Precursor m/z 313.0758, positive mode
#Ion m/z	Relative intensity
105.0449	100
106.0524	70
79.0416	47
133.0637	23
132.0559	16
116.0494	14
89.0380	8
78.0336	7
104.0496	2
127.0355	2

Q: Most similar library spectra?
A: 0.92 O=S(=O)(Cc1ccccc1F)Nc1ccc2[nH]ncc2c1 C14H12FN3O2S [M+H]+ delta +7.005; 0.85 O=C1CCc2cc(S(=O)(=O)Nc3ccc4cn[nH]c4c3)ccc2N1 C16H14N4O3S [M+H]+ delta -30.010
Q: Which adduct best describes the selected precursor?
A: [M+H]+
Q: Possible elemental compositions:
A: C15H12N4O2S (+1.4 ppm), C9H14F2N4O4S (-6.0 ppm), C22H13Cl (-6.6 ppm), C7H11ClF2N8O2 (+7.6 ppm), C9H17ClN4O4S (+8.4 ppm); 74 CHNOPSFCl formulas within 10 ppm
Q: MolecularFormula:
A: C15H12N4O2S
Q: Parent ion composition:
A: C15H13N4O2S+
Q: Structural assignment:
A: N#Cc1ccccc1CS(=O)(=O)Nc1ccc2[nH]ncc2c1
Q: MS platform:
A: Bruker timsTOF Pro 2
Q: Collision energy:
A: 60 eV
Q: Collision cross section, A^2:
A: 173.7
